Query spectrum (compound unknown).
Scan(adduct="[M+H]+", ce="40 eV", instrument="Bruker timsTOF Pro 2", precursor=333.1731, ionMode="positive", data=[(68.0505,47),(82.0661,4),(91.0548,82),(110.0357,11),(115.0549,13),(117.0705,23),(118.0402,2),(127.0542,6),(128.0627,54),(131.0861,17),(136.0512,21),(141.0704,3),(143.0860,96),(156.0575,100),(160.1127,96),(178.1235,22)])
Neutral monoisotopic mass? 332.1649
Which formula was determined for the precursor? C17H22FN4O2+
What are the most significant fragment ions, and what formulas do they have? 156.0575 C6H7FN3O+; 143.0860 C11H11+; 128.0627 C5H7FN3+; 91.0548 C7H7+; 68.0505 C4H6N+
Any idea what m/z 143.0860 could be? C11H11+
Interpret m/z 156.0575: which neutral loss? C11H15NO
Any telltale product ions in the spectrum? 91.0548 = benzyl/tropylium
Formula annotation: C17H21FN4O2
What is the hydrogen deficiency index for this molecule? 9
Moieties: alcohol, urea, benzene ring, pyrrolidine, pyrazole
Give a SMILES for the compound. O=C(Nc1ccn(CCF)n1)N1CC(O)C(Cc2ccccc2)C1
